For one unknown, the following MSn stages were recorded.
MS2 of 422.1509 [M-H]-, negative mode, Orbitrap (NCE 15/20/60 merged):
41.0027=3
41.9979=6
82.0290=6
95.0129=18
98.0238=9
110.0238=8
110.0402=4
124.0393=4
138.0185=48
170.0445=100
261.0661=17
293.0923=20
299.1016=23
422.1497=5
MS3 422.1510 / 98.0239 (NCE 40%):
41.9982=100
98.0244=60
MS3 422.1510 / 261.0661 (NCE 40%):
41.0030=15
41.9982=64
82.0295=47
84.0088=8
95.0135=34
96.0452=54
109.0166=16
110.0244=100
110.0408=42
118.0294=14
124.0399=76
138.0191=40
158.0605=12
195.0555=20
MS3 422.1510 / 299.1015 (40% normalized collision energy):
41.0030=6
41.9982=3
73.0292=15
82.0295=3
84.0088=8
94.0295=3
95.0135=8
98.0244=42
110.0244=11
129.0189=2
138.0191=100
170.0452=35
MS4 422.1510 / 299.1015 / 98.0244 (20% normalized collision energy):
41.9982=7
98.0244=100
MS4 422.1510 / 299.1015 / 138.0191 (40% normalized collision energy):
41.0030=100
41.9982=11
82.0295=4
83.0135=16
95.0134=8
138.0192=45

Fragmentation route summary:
C23H21FN3O4-, minus C19H17FN2O2 gives C4H4NO2-
C23H21FN3O4-, minus C7H12FNO2 gives C16H9N2O2-
C23H21FN3O4-, minus C7H6FN gives C16H15N2O4-, minus C12H11NO2 gives C4H4NO2-
{"formula": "C23H22FN3O4", "smiles": "c1[nH]c2ccccc2c1CC(NC(=O)C1CC(=O)N(c2ccccc2F)C1)C(=O)OC", "name": "EiM08-09419"}
